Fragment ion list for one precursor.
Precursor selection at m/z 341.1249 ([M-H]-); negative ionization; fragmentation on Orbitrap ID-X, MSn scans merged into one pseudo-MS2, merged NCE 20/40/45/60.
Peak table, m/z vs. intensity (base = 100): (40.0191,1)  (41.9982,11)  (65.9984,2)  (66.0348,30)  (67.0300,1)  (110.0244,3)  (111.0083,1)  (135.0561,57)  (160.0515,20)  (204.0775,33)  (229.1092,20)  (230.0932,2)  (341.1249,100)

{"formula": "C17H18N4O4", "smiles": "O=C(c1ccoc1)N1CCN(C(=O)c2cc(=O)[nH]c(C3CC3)n2)CC1"}
